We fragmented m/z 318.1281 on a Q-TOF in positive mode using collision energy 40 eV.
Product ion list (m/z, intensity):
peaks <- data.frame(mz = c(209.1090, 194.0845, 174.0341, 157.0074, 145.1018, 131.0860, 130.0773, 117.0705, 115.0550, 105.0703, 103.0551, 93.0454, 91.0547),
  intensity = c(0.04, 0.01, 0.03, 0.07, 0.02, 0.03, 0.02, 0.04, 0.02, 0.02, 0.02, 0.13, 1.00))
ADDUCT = [M+H]+
FRAGMENTS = 209.1090 C14H13N2+, 157.0074 C5H5N2O2S+, 131.0860 C10H11+, 117.0705 C9H9+, 93.0454 C5H5N2+, 91.0547 C7H7+
FORMULA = C16H19N3O2S
RDBE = 9
SMILES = NS(=O)(=O)c1cccnc1NCC1(c2ccccc2)CCC1
